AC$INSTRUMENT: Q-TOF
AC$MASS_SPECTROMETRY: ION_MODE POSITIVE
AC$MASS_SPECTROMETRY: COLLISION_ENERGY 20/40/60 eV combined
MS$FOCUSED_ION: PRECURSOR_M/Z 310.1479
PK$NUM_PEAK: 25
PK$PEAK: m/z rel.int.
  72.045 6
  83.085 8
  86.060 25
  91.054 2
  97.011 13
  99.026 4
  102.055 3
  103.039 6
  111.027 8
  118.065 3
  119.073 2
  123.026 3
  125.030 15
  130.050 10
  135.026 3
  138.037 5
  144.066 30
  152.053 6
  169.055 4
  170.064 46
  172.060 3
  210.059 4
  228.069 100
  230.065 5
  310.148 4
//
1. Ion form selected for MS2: [M+H]+
2. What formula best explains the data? C16H23NO3S
3. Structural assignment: O=C(COC1CCCCC1)N1CCOC(c2cccs2)C1
